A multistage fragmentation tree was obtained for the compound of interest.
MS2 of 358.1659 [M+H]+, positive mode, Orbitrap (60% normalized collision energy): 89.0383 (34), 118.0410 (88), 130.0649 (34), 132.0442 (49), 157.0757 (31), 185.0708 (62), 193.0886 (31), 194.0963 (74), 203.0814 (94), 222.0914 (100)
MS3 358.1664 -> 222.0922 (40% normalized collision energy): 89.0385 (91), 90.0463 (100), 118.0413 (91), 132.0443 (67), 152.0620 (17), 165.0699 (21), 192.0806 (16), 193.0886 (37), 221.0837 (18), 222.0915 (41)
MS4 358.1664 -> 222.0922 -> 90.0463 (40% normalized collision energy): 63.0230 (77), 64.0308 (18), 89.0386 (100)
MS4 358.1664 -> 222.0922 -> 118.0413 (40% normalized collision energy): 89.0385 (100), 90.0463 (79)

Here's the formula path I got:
C21H20N5O+ -(C6H8N4)-> C15H12NO+ -(C8H6NO)-> C7H6+
C21H20N5O+ -(C6H8N4)-> C15H12NO+ -(C7H6N)-> C8H6O+
Q: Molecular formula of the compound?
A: C21H19N5O
Q: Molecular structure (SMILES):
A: O=C(Nc1ccc(Cn2ccnc2)cc1)c1cccc(Cn2ccnc2)c1
